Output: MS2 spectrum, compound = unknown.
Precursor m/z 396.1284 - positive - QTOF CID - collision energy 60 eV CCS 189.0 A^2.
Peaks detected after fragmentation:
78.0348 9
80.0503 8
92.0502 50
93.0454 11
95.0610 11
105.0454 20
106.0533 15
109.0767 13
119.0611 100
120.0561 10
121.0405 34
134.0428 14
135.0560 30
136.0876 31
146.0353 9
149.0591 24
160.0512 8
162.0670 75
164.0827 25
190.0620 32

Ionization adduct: [M+H]+
Exact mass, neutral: 395.1205
Precursor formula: C17H17F3N5O3+
Which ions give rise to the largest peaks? 146.0353 C7H4N3O+; 120.0561 C6H6N3+
Formula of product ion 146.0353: C7H4N3O+
Q: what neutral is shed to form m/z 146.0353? C10H13F3N2O2
Proposed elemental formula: C17H16F3N5O3
Compute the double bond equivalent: 11
Structural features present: urea, pyridine, furan, pyrazole, trifluoromethyl
SMILES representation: Cn1nc(-c2ccco2)cc1NC(=O)NCc1ccc(OCC(F)(F)F)nc1
